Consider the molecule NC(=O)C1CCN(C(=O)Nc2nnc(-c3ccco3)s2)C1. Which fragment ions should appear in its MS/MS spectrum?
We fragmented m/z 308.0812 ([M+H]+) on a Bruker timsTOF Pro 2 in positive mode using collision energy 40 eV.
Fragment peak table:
mz <- c(94.0296, 98.0061, 123.0037, 166.0104, 194.0019)
intensity <- c(116, 291, 136, 115, 999)
